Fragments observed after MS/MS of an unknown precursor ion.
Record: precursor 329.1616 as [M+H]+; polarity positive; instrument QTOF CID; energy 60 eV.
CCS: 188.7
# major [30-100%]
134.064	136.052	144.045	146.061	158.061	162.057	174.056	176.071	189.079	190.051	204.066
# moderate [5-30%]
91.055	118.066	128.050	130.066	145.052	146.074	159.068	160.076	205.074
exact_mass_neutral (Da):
328.1535
Can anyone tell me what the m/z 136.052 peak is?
C6H6N3O+
Best-fit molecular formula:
C17H20N4O3
Report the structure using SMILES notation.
N1(C(=O)Nc2ccnc(C)n2)CCc2cc(OC)c(OC)cc2C1
